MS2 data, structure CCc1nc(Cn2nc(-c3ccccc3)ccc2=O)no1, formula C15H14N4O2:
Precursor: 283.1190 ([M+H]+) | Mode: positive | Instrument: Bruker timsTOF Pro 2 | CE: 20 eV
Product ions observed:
strong (>30%): 255.125 [C14H15N4O+] 199.098
medium (5-30%): 283.120 [C15H15N4O2+] 237.114 [C14H13N4+] 227.093 [C12H11N4O+] 185.071 [C11H9N2O+] 182.072 173.071 [C10H9N2O+] 158.061 130.065 115.055
weak (<5%): 201.066 172.085 171.092 157.074 111.055 [C5H7N2O+]
Collision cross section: 165.0
